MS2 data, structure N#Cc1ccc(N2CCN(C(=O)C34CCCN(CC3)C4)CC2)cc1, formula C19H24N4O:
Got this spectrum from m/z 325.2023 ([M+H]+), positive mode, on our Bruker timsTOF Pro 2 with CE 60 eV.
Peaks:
strong | 102.034 [C7H4N+] / 129.045 [C8H5N2+] / 157.076 [C10H9N2+] / 185.094
medium | 70.065 [C4H8N+] / 82.065 [C5H8N+] / 110.097 [C7H12N+] / 116.050 [C8H6N+] / 142.053 [C9H6N2+] / 143.060 [C9H7N2+] / 145.076 [C9H9N2+] / 170.072 [C10H8N3+] / 172.087 [C10H10N3+] / 200.118 [C12H14N3+]
weak | 79.054 [C6H7+] / 81.070 [C6H9+] / 91.054 [C7H7+] / 156.066 / 169.076 [C11H9N2+] / 184.086 [C11H10N3+]
